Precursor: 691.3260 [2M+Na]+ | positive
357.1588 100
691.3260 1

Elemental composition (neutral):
C21H22N2O2
Which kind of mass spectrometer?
Bruker timsTOF Pro 2
Energy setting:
20/40/60 eV combined
CCS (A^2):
263.2
